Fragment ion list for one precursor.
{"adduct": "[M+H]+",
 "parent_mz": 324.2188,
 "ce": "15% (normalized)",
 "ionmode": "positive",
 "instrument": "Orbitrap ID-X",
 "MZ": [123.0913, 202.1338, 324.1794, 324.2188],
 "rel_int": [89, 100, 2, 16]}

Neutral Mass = 323.2110
Precursor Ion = C19H26N5+
Fragments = 202.1338 C12H16N3+; 123.0913 C7H11N2+
Formula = C19H25N5
Rdbe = 10
Groups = benzene ring; pyrazole
Smiles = Cc1ccc(C)c(-n2ncc(NC(C)c3cc(C)n(C)n3)c2C)c1
